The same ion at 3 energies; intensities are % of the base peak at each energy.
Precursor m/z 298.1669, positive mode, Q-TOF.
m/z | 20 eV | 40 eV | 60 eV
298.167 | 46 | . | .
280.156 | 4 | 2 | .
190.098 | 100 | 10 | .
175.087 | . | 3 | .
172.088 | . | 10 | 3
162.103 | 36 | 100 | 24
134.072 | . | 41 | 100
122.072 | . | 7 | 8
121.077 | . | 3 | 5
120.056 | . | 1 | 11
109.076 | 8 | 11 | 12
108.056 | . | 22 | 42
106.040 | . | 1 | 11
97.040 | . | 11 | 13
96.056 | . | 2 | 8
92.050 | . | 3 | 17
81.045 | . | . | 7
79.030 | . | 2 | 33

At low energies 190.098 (C10H12N3O+) dominates the spectrum; 134.072 (C7H8N3+) does so at high energies.
1. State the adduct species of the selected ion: [M+H]+
2. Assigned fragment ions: 190.098 C10H12N3O+; 162.103 C9H12N3+; 134.072 C7H8N3+; 120.056 C6H6N3+; 109.076 C6H9N2+; 108.056 C5H6N3+; 106.040 C5H4N3+; 92.050 C6H6N+
3. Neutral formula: C16H19N5O
4. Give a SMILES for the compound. Cc1ccc(NC(=O)C2CCCN(c3ncccn3)C2)nc1
